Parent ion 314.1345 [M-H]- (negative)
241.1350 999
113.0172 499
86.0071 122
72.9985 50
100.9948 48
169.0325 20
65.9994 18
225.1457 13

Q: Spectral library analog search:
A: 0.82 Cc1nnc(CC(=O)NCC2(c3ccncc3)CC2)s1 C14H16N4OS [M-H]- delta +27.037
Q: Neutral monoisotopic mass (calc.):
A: 315.1405
Q: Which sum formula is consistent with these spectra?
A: C17H21N3OS
Q: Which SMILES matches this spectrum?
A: n1nc(C)sc1CC(=O)NCC1(c2ccccc2)CCCC1
Q: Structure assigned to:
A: 2-(5-methyl-1,3,4-thiadiazol-2-yl)-N-[(1-phenylcyclopentyl)methyl]acetamide
Q: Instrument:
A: Bruker timsTOF Pro 2
Q: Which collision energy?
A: 40 eV
Q: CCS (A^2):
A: 179.6
